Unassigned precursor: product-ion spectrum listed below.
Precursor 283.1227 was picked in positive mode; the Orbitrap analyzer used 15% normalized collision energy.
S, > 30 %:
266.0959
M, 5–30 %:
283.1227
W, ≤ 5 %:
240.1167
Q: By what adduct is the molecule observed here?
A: [M+H]+
Q: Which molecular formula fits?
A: C12H18N4O2S
Q: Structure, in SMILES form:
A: CC(C)c1nc(C(=O)NC2CCN(C(N)=O)C2)cs1
Q: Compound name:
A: N-(1-carbamoylpyrrolidin-3-yl)-2-(propan-2-yl)-1,3-thiazole-4-carboxamide
